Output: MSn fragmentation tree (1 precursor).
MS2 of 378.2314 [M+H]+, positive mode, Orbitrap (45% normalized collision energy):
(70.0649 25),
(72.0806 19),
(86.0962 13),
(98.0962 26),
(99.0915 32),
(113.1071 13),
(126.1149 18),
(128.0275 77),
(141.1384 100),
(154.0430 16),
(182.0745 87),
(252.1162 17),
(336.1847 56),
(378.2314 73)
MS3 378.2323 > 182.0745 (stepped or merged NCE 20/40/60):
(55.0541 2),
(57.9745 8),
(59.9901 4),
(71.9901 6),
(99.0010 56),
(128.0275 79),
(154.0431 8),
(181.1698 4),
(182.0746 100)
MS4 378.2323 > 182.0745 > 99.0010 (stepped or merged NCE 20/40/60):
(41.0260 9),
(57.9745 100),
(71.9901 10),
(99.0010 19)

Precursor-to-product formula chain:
C19H32N5OS+ -(C11H20N2O)-> C8H12N3S+ -(C5H9N)-> C3H3N2S+
From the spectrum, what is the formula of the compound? C19H31N5OS
Propose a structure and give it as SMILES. C1CN(C(C)C)CCN1CC#CCOC1CCN(c2nnc(C)s2)CC1
Assigned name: 1-(4-{[1-(5-methyl-1,3,4-thiadiazol-2-yl)piperidin-4-yl]oxy}but-2-yn-1-yl)-4-(propan-2-yl)piperazine
